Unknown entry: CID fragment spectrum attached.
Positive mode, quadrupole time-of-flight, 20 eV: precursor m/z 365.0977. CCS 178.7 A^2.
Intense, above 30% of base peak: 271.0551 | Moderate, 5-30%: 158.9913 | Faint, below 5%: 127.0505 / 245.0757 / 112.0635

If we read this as [M+H]+, the neutral should be 365.0977 - 1.0073 = 364.0904 Da.
Of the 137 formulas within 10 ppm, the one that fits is C17H17FN2O4S (+3.1 ppm, RDBE 10).
Here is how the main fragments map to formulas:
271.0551 C11H12FN2O3S+, loss of C6H6O
158.9913 C6H4FO2S+, loss of C11H14N2O2
127.0505 C5H7N2O2+, loss of C12H11FO2S
Pretty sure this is O=C(Oc1ccccc1)N1CCN(S(=O)(=O)c2ccccc2F)CC1 - formula checks out as C17H17FN2O4S.
